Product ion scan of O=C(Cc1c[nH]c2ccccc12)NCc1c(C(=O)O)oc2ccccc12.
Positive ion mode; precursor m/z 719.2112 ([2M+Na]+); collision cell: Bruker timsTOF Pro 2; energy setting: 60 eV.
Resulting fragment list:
# M/Z|Height
191.0825|5
197.0685|10
371.1007|100
CCS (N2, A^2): 258.8
